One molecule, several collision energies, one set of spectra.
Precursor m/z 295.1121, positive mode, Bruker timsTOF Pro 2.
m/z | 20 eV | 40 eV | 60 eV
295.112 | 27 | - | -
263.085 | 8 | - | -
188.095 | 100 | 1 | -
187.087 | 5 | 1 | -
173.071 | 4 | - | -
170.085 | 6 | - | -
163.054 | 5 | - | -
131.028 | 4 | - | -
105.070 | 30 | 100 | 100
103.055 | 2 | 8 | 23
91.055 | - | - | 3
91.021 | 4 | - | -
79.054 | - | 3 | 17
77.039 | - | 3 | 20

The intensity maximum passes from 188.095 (C11H12N2O+) at low energy to 105.070 (C8H9+) at high energy.
Precursor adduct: [M+H]+. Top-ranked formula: C14H18N2O3S. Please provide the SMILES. COCCS(=O)Cc1noc(Cc2ccccc2C)n1. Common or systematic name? 3-[(2-methoxyethanesulfinyl)methyl]-5-[(2-methylphenyl)methyl]-1,2,4-oxadiazole.
